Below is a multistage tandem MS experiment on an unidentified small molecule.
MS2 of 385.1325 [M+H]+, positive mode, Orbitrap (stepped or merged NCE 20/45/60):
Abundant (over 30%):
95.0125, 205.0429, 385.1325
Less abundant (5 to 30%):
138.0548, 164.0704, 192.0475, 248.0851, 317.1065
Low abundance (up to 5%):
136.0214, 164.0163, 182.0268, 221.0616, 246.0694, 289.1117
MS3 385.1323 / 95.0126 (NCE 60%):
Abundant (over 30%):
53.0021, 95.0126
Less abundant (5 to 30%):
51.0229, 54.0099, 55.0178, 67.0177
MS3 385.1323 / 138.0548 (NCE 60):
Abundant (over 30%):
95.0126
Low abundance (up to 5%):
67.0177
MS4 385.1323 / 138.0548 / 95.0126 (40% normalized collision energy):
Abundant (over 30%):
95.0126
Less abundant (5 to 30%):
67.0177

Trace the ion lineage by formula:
C19H21N4O3S+, minus C14H18N4OS gives C5H3O2+
C19H21N4O3S+, minus C12H13N3OS gives C7H8NO2+, minus C2H5N gives C5H3O2+
1. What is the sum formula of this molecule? C19H20N4O3S
2. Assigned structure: n1c(N2CCN(C(=O)c3ccco3)CC2)n(C)c(=O)c2c3c(sc12)CCC3
